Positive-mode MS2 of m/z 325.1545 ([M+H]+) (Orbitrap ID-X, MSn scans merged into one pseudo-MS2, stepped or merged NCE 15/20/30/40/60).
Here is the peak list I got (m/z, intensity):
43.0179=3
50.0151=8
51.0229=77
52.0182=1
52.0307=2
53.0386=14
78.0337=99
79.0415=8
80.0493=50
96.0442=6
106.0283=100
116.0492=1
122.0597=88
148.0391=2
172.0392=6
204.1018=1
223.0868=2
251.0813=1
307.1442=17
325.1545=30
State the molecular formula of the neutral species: C19H20N2O3. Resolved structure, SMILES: CCCCN1C(=O)C(O)(CC(=O)c2cccnc2)c2ccccc21.
